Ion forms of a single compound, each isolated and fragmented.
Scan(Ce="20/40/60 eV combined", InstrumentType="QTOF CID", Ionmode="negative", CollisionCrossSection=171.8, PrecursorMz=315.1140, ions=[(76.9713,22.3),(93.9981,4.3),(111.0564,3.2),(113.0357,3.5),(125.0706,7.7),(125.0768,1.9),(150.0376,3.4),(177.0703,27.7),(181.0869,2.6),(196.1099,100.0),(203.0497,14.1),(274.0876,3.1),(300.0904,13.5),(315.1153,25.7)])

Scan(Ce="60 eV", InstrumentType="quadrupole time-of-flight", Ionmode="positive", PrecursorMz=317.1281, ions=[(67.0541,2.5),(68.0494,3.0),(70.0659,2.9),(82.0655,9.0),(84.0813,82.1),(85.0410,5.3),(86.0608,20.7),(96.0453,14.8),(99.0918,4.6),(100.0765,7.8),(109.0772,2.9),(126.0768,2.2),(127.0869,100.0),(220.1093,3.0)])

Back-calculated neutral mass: 316.1213 from 315.1140 as [M-H]-; 316.1208 from 317.1281 as [M+H]+.
formula	C12H20N4O4S
fragments	from the [M+H]+ precursor, 127.0869 C6H11N2O+; 96.0453 C5H6NO+; 86.0608 C4H8NO+; 84.0813 C5H10N+; 82.0655 C5H8N+
smiles	O=C(NCC1CCCN1S(C)(=O)=O)Nc1c(C)noc1C
name	3-(3,5-dimethyl-1,2-oxazol-4-yl)-1-{[(2R)-1-methanesulfonylpyrrolidin-2-yl]methyl}urea
